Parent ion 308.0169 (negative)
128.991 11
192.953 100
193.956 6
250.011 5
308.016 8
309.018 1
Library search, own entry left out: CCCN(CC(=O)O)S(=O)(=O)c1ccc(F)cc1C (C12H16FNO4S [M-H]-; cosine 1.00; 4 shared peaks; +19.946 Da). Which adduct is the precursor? [M-H]-. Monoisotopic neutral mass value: 309.0238. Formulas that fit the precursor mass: C11H13ClFNO4S (+1.3 ppm), C11H10ClF2NO5 (+8.5 ppm), C8H8F5NO6 (-9.7 ppm); 75 CHNOPSFCl formulas within 10 ppm. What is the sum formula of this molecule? C11H13ClFNO4S. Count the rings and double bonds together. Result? 5. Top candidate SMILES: CCCN(CC(=O)O)S(=O)(=O)c1ccc(F)c(Cl)c1. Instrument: Bruker timsTOF Pro 2. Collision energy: 20 eV. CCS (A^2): 174.1.
